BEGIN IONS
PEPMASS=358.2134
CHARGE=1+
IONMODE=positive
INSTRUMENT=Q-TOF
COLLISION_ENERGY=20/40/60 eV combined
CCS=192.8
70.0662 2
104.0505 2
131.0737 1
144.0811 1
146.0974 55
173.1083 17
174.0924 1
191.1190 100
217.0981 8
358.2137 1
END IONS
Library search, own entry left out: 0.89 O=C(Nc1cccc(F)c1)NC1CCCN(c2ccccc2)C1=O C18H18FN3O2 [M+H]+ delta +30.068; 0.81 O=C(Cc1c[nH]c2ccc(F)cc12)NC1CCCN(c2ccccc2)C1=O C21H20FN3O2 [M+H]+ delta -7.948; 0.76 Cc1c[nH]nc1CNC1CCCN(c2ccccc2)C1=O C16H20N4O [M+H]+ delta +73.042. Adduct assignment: [M+H]+. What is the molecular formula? C20H27N3O3. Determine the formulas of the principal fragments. 217.0981 C12H13N2O2+; 191.1190 C11H15N2O+; 173.1083 C11H13N2+; 146.0974 C10H12N+. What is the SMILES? O=C(NC1CCCN(c2ccccc2)C1=O)NC1CCCC2OCCC12. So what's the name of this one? 3-(octahydro-1-benzofuran-4-yl)-1-(2-oxo-1-phenylpiperidin-3-yl)urea.
